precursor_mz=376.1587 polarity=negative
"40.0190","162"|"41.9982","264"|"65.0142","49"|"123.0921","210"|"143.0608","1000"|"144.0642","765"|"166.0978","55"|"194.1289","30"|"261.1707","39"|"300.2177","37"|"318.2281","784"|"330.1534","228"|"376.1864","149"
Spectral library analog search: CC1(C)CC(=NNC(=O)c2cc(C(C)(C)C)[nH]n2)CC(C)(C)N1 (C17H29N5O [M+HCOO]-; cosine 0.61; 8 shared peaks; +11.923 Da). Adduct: [M+Cl]-. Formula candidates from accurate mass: C15H33ClNO3P (+1.9 ppm), C20H24FN3O (-3.1 ppm), C14H29ClFN3O3 (+3.4 ppm); 15 CHNOPSFCl formulas within 5 ppm. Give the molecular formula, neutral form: C20H24FN3O. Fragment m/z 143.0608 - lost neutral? C11H17ClFNO. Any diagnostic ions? 41.9982 = cyanate. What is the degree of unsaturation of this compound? 10. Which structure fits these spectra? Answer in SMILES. CCN(CC)CCN1C(=O)c2ccccc2NC1c1cccc(F)c1. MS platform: Orbitrap ID-X, MSn scans merged into one pseudo-MS2. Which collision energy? stepped or merged NCE 20/30/40/60.
